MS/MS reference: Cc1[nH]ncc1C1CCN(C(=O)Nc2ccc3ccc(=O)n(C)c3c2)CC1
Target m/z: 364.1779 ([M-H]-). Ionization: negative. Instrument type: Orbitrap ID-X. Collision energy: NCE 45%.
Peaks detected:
364.178 = 0.062 <C20H22N5O2->, 199.051 = 0.388 <C11H7N2O2->, 184.027 = 0.059, 173.071 = 0.068 <C10H9N2O->, 164.119 = 1.000 <C9H14N3->, 162.103 = 0.023 <C9H12N3->, 41.998 = 0.092 <CNO->
